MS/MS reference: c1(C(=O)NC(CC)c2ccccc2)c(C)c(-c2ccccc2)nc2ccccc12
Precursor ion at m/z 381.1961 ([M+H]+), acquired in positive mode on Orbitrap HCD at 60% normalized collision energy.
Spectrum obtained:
263.1184 = 100 (C17H15N2O+), 246.0919 = 14 (C17H12NO+), 236.1076 = 3, 235.1238 = 8 (C16H15N2+), 220.1128 = 19 (C16H14N+), 219.1050 = 7 (C16H13N+), 218.0970 = 43 (C16H12N+), 217.0892 = 38 (C16H11N+), 142.0654 = 21 (C10H8N+), 115.0545 = 5 (C9H7+), 91.0543 = 10 (C7H7+)
